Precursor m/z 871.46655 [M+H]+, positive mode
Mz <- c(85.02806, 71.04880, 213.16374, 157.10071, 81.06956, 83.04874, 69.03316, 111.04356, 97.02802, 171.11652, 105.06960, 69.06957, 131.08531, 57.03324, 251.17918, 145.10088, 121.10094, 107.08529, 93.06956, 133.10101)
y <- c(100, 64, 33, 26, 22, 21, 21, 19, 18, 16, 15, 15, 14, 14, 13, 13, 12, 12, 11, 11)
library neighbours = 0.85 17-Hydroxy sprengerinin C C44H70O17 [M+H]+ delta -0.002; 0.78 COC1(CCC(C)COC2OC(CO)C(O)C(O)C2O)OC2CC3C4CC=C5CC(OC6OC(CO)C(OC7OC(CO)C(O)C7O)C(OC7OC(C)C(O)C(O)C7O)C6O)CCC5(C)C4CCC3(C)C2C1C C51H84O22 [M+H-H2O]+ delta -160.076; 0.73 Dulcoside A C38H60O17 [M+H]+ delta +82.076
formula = C44H70O17
fragments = 85.02806 C4H5O2+, 83.04874 C5H7O+, 81.06956 C6H9+, 71.04880 C4H7O+, 69.03316 C4H5O+
diagnostic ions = 69.06957 = prenyl cation
class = Lipids and lipid-like molecules / Steroids and steroid derivatives
np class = Terpenoids; Steroids; Spirostane steroids
name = PolyphyllinH
smiles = CC1CCC2(OC1)OC1CC3C4CC=C5CC(OC6OC(CO)C(OC7OC(CO)C(O)C7O)C(O)C6OC6OC(C)C(O)C(O)C6O)CCC5(C)C4CCC3(C)C1(O)C2C
instrument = Orbitrap ID-X
collision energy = NCE 60%
